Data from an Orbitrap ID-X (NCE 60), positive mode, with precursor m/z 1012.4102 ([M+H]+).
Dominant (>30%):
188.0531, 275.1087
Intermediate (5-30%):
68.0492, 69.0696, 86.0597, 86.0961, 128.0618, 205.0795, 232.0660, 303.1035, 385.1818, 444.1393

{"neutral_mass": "1011.4014", "formula": "C50H62ClN11O6S2", "precursor_ion": "C50H63ClN11O6S2+", "rdbe": "25", "smiles": "Cc1nc(Nc2ncc(C(=O)Nc3c(C)cccc3Cl)s2)cc(N2CCN(C(=O)CCCCCCC(=O)NC(C(=O)N3CC(O)CC3C(=O)NCc3ccc(-c4scnc4C)cc3)C(C)(C)C)CC2)n1"}
